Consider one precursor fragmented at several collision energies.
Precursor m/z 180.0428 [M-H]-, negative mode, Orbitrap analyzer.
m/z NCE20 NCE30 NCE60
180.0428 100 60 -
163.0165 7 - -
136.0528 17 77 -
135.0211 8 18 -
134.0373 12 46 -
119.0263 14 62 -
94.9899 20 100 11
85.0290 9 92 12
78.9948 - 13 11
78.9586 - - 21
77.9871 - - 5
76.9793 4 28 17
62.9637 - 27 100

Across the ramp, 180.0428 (C5H11NO4P-) is the base peak at the low end and 62.9637 (O2P-) at the high end.
{"fragments": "136.0528 C4H11NO2P-, 135.0211 C4H8O3P-, 134.0373 C4H9NO2P-, 119.0263 C4H8O2P-, 85.0290 C4H5O2-, 78.9948 CH4O2P-, 78.9586 O3P-, 76.9793 CH2O2P-", "formula": "C5H12NO4P", "smiles": "CP(=O)(O)CCC(N)C(=O)O", "name": "Phosphinothricin"}
